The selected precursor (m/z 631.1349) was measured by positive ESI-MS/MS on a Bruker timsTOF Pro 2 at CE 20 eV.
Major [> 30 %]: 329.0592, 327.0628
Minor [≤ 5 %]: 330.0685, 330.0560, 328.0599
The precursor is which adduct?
[2M+Na]+
So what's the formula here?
C14H13ClN4O2
double_bond_equivalents:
10
